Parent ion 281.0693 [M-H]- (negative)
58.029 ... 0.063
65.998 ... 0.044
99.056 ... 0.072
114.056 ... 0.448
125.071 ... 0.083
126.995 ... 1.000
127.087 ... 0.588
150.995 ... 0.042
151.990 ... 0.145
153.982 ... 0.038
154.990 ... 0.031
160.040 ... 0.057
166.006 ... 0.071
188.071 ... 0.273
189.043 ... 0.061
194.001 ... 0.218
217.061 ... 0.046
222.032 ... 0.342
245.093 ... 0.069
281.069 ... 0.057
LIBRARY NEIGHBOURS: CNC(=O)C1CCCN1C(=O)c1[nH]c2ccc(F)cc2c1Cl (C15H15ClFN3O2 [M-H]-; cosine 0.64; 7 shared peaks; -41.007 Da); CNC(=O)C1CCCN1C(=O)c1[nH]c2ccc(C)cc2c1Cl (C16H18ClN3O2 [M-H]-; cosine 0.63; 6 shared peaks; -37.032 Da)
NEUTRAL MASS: 282.0771
FORMULA: C13H15ClN2O3
FRAGMENTS: 222.032 C11H9ClNO2-, 127.087 C6H11N2O-, 126.995 C6H4ClO-
RDBE: 7
SMILES: CNC(=O)C1CCCN1C(=O)c1ccc(O)c(Cl)c1
INSTRUMENT: Orbitrap ID-X
COLLISION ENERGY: NCE 45
